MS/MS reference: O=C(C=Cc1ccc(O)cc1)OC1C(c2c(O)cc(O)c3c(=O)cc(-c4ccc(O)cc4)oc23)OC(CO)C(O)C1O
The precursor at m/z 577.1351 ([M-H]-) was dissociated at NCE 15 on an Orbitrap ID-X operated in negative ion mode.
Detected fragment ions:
293.046 4
413.087 100
431.097 50
577.135 5
